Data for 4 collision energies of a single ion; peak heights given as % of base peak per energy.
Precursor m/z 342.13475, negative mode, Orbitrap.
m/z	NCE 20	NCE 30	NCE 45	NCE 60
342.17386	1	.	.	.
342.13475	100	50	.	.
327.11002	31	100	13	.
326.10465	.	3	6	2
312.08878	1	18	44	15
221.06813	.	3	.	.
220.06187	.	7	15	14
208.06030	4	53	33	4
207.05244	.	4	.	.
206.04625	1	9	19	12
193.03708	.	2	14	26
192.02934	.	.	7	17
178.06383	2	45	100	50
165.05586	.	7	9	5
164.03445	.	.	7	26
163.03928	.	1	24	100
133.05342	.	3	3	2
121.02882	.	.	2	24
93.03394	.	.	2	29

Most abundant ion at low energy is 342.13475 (C19H20NO5-); at high energy it is 163.03928 (C9H7O3-).
Question: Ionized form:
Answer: [M-H]-
Question: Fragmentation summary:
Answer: 327.11002 C18H17NO5-, 312.08878 C17H14NO5-, 220.06187 C11H10NO4-, 208.06030 C10H10NO4-, 206.04625 C10H8NO4-, 178.06383 C10H10O3-, 163.03928 C9H7O3-, 121.02882 C7H5O2-
Question: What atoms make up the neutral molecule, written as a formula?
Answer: C19H21NO5
Question: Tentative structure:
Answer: COc1cc(C=CC(=O)NCCc2ccc(O)cc2)cc(OC)c1O
Question: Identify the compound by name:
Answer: N-Trans-Sinapoyltyramine
